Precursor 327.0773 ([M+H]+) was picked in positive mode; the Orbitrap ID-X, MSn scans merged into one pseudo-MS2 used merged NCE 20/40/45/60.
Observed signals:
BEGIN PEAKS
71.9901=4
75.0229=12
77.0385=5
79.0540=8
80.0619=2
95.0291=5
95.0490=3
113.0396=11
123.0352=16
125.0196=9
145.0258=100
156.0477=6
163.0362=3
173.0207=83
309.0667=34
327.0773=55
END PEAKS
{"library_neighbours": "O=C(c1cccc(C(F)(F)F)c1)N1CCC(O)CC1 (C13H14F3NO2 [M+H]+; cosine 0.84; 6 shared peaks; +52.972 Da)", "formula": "C19H15ClO3", "precursor_ion": "C19H16ClO3+", "smiles": "Cc1cc(Cl)ccc1OCC(=O)Oc1cccc2ccccc12"}
